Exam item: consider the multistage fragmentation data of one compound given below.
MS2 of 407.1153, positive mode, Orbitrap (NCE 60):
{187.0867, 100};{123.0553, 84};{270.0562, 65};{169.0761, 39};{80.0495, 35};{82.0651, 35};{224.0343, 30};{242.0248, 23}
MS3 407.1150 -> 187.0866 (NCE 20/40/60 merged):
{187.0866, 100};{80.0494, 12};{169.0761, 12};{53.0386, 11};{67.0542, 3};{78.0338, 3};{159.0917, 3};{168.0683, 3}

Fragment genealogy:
C19H18F3N4OS+ -(C8H7F3N2S)-> C11H11N2O+
1. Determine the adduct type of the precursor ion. [M+H]+
2. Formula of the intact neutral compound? C19H17F3N4OS
3. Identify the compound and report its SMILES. NC(=O)c1cnccc1N1CCC(c2nc3cc(C(F)(F)F)ccc3s2)CC1
